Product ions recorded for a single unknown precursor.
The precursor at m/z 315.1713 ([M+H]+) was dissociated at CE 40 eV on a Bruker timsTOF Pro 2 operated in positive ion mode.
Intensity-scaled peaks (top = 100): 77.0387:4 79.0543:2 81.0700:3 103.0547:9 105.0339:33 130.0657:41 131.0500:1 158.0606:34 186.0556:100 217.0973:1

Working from [M+H]+: M = 315.1713 - 1.0073 = 314.1640 Da.
For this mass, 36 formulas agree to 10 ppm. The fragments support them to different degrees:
C9H24FN6O3P +2.8 ppm, 61%
C18H22N2O3 +3.1 ppm, 100%
C8H20F2N8O3 +4.4 ppm, 79%
Formula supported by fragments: C18H22N2O3, +3.1 ppm, RDBE 9.
How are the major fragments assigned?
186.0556 C11H8NO2+, loss of C7H15NO
158.0606 C10H8NO+, loss of C8H15NO2
130.0657 C9H8N+, loss of C9H15NO3
81.0700 C6H9+, loss of C12H14N2O3
77.0387 C6H5+, loss of C12H18N2O3; phenyl
Cleaved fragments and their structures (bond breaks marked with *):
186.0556 *C(=O)c1nc(C)oc1-c1ccccc1
158.0606 *c1nc(C)oc1-c1ccccc1
77.0387 *c1ccccc1
Record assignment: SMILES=Cc1nc(C(=O)N(C)CC2CCCCO2)c(-c2ccccc2)o1; formula=C18H22N2O3
